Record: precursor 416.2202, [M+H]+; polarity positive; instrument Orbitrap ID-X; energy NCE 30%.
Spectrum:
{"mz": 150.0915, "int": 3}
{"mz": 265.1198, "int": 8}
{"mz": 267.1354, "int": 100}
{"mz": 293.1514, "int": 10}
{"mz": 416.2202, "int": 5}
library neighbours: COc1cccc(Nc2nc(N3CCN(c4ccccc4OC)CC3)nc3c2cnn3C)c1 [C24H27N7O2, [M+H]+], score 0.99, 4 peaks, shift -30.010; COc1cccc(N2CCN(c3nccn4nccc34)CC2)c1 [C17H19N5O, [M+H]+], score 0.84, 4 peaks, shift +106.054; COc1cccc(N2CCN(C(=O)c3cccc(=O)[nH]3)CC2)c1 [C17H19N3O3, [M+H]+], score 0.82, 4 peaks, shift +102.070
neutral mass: 415.2121
candidate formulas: C20H34NO6P (+1.3 ppm), C23H25N7O (+2.1 ppm), C17H27F2N7O3 (-3.4 ppm), C21H35FNO2PS (+4.6 ppm); 44 CHNOPSFCl formulas within 5 ppm
formula: C23H25N7O
precursor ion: C23H26N7O+
groups: methoxy, aniline nitrogen, benzene ring, piperazine, pyrazole, pyrimidine
name: 6-[4-(2-methoxyphenyl)piperazin-1-yl]-1-methyl-N-phenyl-1H-pyrazolo[3,4-d]pyrimidin-4-amine
smiles: COc1ccccc1N1CCN(c2nc(Nc3ccccc3)c3cnn(C)c3n2)CC1
